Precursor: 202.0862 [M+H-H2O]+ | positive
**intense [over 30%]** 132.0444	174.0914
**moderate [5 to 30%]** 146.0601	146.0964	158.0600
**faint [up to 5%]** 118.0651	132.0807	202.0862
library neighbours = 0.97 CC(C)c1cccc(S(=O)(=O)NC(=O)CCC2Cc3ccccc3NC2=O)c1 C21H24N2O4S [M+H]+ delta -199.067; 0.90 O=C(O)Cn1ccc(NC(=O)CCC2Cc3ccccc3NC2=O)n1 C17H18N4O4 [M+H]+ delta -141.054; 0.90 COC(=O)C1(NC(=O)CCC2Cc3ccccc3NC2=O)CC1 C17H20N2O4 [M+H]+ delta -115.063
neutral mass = 219.0895
formula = C12H13NO3
groups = carboxylic acid, lactam, benzene ring
name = 3-(2-oxo-1,2,3,4-tetrahydroquinolin-3-yl)propanoic acid
smiles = O=C(O)CCC1Cc2ccccc2NC1=O
instrument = Orbitrap ID-X
collision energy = 30% (normalized)
